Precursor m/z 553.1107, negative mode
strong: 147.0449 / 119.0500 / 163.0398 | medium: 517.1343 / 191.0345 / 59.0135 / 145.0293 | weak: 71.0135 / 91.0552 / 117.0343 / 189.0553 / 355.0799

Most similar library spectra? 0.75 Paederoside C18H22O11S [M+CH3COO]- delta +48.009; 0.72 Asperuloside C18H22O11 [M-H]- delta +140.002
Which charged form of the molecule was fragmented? [M+Cl]-
Formulas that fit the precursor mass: C25H26O12 (-2.2 ppm), C12H33ClFN8O5PS2 (-2.4 ppm), C27H21ClF2N6O (-3.9 ppm); 278 CHNOPSFCl formulas within 5 ppm
Provide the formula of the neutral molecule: C25H26O12
Ion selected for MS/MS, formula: C25H26ClO12-
Major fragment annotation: 517.1343 C25H25O12-, 191.0345 C10H7O4-, 163.0398 C9H7O3-, 147.0449 C9H7O2-, 119.0500 C8H7O-
Degrees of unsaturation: 13
NPClassifier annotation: Terpenoids / Monoterpenoids
Proposed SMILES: O=C(C=Cc1ccc(O)cc1)OCC1=CC2OC(=O)C3=COC(OC4OC(CO)C(O)C(O)C4O)C1C32
So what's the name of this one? 10-O-Coumaroyl-10-O-deacetylasperuloside
Instrument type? Orbitrap ID-X, MSn scans merged into one pseudo-MS2
Energy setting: NCE 15/20/40/60 merged
